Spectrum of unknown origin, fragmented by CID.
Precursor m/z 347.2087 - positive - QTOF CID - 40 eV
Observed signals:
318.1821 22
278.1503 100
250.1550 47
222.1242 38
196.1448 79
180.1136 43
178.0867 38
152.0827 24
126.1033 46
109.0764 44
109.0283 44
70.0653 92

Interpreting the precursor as [M+H]+ gives M = 347.2087 - 1.0073, i.e. 346.2014 Da.
Note: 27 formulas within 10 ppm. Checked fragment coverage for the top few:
C11H26N10OS +0.7 ppm, 100%
C18H26N4O3 +2.7 ppm, 100%
C13H27ClN8O +5.2 ppm, 100%
Equal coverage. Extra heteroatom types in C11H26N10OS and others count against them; C18H26N4O3 stands (+2.7 ppm, RDBE 8).
Subformula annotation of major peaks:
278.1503 C14H20N3O3+, loss of C4H7N
250.1550 C13H20N3O2+, loss of C5H7NO
196.1448 C10H18N3O+, loss of C8H9NO2
126.1033 C6H12N3+, loss of C12H15NO3
70.0653 C4H8N+, loss of C14H19N3O3; pyrrolinium (proline/pyrrolidine immonium)
Hence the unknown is CC(C)c1nc(C2CCN(C(=O)C3CC(=O)N(C4CC4)C3)CC2)no1, corresponding to C18H26N4O3.
